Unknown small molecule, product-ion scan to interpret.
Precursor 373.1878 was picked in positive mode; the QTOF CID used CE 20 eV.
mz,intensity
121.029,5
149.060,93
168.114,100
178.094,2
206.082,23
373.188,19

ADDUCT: [M+H]+
FORMULA: C19H24N4O4
GROUPS: amide; benzene ring; pyrazole
SMILES: CCOc1ccc(C(=O)NCC(=O)Nc2cnn(CC3CCCO3)c2)cc1
